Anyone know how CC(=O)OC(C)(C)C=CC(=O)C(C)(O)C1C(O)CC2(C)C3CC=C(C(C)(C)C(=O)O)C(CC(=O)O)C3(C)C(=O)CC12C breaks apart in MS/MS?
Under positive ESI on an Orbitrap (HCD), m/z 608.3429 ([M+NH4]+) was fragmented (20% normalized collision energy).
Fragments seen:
m/z 531.295 intensiteit 255 | m/z 513.284 intensiteit 321 | m/z 495.274 intensiteit 140 | m/z 485.290 intensiteit 999 | m/z 467.279 intensiteit 577 | m/z 449.269 intensiteit 267 | m/z 431.259 intensiteit 192 | m/z 329.212 intensiteit 126 | m/z 311.201 intensiteit 122 | m/z 275.165 intensiteit 54 | m/z 203.107 intensiteit 573 | m/z 161.096 intensiteit 67
